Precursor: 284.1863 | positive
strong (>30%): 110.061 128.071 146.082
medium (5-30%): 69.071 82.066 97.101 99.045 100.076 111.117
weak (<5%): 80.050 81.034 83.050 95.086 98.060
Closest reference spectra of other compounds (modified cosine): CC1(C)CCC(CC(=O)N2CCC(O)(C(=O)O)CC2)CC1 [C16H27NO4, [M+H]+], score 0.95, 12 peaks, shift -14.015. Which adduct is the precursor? [M+H]+. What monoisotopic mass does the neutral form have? 283.1784. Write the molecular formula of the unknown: C15H25NO4. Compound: 1-(2-cycloheptylacetyl)-4-hydroxypiperidine-4-carboxylic acid. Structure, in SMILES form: O=C(CC1CCCCCC1)N1CCC(O)(C(=O)O)CC1. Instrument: Bruker timsTOF Pro 2. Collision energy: 40 eV. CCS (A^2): 170.6.
